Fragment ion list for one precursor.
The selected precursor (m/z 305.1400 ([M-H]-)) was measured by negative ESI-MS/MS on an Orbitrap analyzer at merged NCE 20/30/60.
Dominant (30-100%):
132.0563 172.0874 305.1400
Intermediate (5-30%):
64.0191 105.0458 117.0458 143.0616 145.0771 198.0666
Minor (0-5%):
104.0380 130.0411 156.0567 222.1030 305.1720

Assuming [M-H]-, subtracting the adduct gives 305.1400 + 1.0073 = 306.1473 Da for the neutral.
Candidate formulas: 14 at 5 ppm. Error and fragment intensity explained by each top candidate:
C8H16F2N10O -1.3 ppm, 98%
C13H18F4N4 +1.7 ppm, 65%
C11H15FN10 +2.5 ppm, 100%
C18H18N4O -2.6 ppm, 100%
Fragment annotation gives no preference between C18H18N4O and C11H15FN10; C18H18N4O is the formula (-2.6 ppm, RDBE 12).
Fragment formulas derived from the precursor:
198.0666 C11H8N3O-, loss of C7H9N
172.0874 C10H10N3-, loss of C8H7NO
145.0771 C9H9N2-, loss of C9H8N2O
132.0563 C7H6N3-, loss of C11H11NO
117.0458 C7H5N2-, loss of C11H12N2O
Possible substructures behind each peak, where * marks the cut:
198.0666 *C(=O)CCC(*)Nc1cc(C)c(C#N)cn1
172.0874 *CCC(*)Nc1cc(C)c(C#N)cn1
132.0563 *Nc1cc(C)c(C#N)cn1
117.0458 *c1cc(C)c(C#N)cn1
The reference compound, Cc1cc(NC2CCC(=O)NC2c2ccccc2)ncc1C#N, has the formula C18H18N4O.
